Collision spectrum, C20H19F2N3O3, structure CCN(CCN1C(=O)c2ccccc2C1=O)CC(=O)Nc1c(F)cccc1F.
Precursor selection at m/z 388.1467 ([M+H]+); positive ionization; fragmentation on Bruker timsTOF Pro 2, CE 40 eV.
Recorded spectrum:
[147.044, 12], [174.055, 100] C10H8NO2+, [231.113, 15] C13H15N2O2+
CCS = 187.6
